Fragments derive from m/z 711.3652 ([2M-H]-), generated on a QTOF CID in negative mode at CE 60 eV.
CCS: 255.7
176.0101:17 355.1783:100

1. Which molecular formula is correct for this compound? C19H24N4O3
2. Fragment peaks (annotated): 355.1783 C19H23N4O3-; 176.0101 C7H2N3O3-
3. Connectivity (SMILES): CN(CC12CC3CC(CC(C3)C1)C2)C(=O)Cn1c(=O)[nH]cc(C#N)c1=O
